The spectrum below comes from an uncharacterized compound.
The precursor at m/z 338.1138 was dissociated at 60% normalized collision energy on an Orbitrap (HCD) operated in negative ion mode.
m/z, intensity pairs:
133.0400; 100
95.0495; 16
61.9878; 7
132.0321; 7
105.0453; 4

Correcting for [M-H]-, the parent compound comes out at 338.1138 + 1.0073 = 339.1211 Da.
Mass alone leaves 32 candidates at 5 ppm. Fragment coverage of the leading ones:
C12H18N7O3P +0.6 ppm, 100%
C13H17F4N3O3 +1.4 ppm, 100%
C11H14FN9O3 +2.1 ppm, 100%
C18H17N3O4 -2.4 ppm, 100%
C9H19FN7O4P -2.8 ppm, 100%
Candidate C18H17N3O4 preferred (-2.4 ppm, RDBE 12); candidates such as C12H18N7O3P achieve the same coverage only with more heteroatom kinds.
Fragment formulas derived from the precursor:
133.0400 C7H5N2O-, loss of C11H11NO3
132.0321 C7H4N2O-, loss of C11H12NO3
105.0453 C6H5N2-, loss of C12H11NO4
95.0495 C6H7O-, loss of C12H9N3O3
Answer: C18H17N3O4, COC(=O)c1ccc(C(=O)NCCn2cc(-c3ccco3)cn2)cc1
